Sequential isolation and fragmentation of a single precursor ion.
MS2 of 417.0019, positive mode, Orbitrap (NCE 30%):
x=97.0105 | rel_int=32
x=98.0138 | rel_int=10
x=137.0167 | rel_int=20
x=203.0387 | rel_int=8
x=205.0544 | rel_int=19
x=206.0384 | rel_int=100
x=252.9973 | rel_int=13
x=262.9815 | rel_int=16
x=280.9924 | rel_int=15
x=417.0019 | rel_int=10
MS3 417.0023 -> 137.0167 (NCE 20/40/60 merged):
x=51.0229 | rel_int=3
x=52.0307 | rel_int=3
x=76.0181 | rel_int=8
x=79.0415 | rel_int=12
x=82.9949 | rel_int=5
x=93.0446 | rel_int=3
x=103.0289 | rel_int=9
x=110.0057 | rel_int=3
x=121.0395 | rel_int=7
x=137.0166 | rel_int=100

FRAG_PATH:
C17H14BrN4O2S+ -(C11H9BrN2O2)-> C6H5N2S+
Adduct	[M+H]+
Formula	C17H13BrN4O2S
Smiles	O=C1NCCN(C(=O)c2nc3cccnc3s2)C1c1cccc(Br)c1
